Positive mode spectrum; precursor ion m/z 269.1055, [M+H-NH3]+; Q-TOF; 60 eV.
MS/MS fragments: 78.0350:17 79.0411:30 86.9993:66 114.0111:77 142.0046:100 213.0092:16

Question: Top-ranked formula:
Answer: C13H20ClN3O2
Question: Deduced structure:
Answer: CCC(NC(=O)c1cc(Cl)cn1C)(C(N)=O)C(C)C
